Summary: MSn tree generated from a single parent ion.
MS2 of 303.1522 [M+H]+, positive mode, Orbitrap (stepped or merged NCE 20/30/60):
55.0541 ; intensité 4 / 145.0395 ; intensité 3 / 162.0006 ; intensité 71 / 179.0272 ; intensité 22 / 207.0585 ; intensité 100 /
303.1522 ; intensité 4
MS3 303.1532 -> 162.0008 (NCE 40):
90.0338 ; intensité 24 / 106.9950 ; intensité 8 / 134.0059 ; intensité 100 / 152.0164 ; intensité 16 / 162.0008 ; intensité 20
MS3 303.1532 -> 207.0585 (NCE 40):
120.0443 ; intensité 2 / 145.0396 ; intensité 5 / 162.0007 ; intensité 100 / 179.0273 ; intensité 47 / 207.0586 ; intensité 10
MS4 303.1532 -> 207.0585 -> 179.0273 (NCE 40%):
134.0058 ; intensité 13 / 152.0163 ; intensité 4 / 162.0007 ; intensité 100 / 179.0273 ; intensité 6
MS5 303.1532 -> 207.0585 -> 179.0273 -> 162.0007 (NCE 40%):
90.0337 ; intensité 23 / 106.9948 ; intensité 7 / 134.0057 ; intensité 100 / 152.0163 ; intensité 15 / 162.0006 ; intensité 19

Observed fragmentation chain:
C17H23N2OS+ -(C9H19N)-> C8H4NOS+
C17H23N2OS+ -(C7H12)-> C10H11N2OS+ -(C2H4)-> C8H7N2OS+ -(H3N)-> C8H4NOS+
1. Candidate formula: C17H22N2OS
2. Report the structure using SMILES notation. CCSc1nc2ccccc2c(=O)n1C1CCC(C)CC1
